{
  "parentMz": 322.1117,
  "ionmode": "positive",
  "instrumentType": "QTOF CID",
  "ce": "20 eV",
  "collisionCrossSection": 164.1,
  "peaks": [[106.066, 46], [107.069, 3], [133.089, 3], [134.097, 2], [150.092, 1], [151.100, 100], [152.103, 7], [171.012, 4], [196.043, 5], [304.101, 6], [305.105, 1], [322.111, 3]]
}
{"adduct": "[M+H]+", "neutral_mass": "321.1035", "precursor_ion": "C16H20NO4S+", "fragments": "304.101 C16H18NO3S+; 196.043 C9H10NO2S+; 171.012 C7H7O3S+; 151.100 C9H13NO+; 106.066 C7H8N+", "neutral_losses": "H2O (water) to 304.101", "formula": "C16H19NO4S", "rdbe": "8", "groups": "alcohol, methoxy, aniline nitrogen, sulfonamide, benzene ring", "smiles": "COc1ccccc1S(=O)(=O)N(CC(C)O)c1ccccc1"}
